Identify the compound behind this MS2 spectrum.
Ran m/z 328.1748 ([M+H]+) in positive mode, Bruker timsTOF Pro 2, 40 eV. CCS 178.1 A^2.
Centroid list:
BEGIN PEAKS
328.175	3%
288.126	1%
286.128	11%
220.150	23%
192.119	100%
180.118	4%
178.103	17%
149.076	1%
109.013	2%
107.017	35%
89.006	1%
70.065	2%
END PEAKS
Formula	C17H26FNO2S
Smiles	CC(C)S(=O)(=O)CCCN1CCC(c2ccc(F)cc2)CC1
Name	4-(4-fluorophenyl)-1-[3-(propane-2-sulfonyl)propyl]piperidine
